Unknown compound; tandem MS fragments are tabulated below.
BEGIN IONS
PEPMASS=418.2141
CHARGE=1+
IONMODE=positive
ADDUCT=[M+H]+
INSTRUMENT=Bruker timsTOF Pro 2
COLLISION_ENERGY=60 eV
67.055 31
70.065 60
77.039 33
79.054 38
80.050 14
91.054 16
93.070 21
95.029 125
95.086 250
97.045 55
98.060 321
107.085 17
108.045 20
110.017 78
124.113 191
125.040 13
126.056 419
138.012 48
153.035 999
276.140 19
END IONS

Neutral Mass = 417.2064
Precursor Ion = C22H29FN3O4+
Fragments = 153.035 C8H6FO2+, 124.113 C8H14N+, 98.060 C5H8NO+, 97.045 C6H6F+, 95.086 C7H11+, 95.029 C6H4F+, 79.054 C6H7+, 70.065 C4H8N+
Diagnostic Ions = 77.039 = phenyl, 70.065 = pyrrolinium (proline/pyrrolidine immonium)
Formula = C22H28FN3O4
Rdbe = 10
Groups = amide, lactam, methoxy, benzene ring, piperidine, aryl fluoride
Smiles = COc1ccc(F)cc1C(=O)NC1CN(C(=O)CC2CCNC2=O)CCC12CCC2
